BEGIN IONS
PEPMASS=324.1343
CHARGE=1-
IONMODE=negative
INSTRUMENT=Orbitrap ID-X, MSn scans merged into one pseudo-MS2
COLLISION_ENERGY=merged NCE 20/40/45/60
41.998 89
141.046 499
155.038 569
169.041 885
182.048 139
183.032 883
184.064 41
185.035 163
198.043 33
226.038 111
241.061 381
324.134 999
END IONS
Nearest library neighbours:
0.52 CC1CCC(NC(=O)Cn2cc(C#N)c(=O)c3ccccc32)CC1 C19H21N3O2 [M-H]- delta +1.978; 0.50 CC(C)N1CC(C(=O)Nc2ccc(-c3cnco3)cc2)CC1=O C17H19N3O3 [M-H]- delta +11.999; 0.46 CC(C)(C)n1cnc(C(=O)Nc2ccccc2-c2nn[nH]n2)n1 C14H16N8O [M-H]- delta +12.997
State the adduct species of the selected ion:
[M-H]-
Candidate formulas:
C12H20N7O2P (-0.1 ppm), C11H24FN5OS2 (+2.9 ppm), C18H19N3O3 (-3.3 ppm); 20 CHNOPSFCl formulas within 5 ppm
Neutral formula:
C18H19N3O3
What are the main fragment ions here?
183.032 C11H5NO2-; 169.041 C10H5N2O-; 155.038 C10H5NO-
Functional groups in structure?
amide, methoxy, benzene ring, pyridine
Structure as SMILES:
COc1ccc2nccc(C(=O)Nc3cc(C(C)(C)C)no3)c2c1
Name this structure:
N-(3-tert-butyl-1,2-oxazol-5-yl)-6-methoxyquinoline-4-carboxamide
